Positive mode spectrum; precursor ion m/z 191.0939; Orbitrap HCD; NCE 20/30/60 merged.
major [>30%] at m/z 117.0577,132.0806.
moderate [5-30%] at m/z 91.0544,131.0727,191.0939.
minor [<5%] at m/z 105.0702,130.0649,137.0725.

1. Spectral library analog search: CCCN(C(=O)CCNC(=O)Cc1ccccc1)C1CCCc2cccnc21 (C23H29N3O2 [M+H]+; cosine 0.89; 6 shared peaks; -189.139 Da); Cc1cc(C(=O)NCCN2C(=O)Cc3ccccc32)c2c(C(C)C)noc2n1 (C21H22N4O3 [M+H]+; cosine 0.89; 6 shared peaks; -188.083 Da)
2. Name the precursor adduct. [M]+
3. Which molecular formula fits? C11H13NO2
4. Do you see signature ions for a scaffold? 91.0544 = benzyl/tropylium
5. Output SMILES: N1(C)CC(CC(=O)O)c2ccccc21
